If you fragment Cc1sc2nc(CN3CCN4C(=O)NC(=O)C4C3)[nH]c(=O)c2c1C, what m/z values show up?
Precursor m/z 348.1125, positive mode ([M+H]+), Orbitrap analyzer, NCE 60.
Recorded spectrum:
```
(97.0756, 10)
(138.0368, 4)
(151.0320, 10)
(164.0161, 2)
(166.0317, 100)
(168.0764, 12)
(184.0423, 29)
(193.0427, 32)
```
